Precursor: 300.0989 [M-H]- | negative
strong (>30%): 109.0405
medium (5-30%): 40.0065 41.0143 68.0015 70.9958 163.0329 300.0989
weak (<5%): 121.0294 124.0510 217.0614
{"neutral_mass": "301.1063", "formula": "C15H15N3O4", "fragments": "217.0614 C11H9N2O3-, 124.0510 C5H6N3O-, 68.0015 C2N2O-, 41.0143 CHN2-, 40.0065 CN2-", "groups": "amide; benzene ring", "smiles": "O=C(Nc1nnc(Cc2ccc3c(c2)OCCO3)o1)C1CC1", "instrument": "Orbitrap ID-X, MSn scans merged into one pseudo-MS2", "collision_energy": "merged NCE 20/30/40/60"}
